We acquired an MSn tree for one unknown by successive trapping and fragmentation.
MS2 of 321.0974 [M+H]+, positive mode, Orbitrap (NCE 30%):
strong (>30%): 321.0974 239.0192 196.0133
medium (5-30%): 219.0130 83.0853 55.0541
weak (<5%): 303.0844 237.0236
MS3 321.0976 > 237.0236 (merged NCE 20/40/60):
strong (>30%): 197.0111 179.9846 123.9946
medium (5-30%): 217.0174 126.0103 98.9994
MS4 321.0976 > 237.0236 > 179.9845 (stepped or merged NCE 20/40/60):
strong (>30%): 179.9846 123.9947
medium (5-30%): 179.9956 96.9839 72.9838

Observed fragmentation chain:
C14H17ClF3N2O+ -(C3H10F2)-> C11H7ClFN2O+
{"formula": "C14H16ClF3N2O", "smiles": "O=C(Nc1ccc(Cl)c(C(F)(F)F)c1)NC1CCCCC1"}
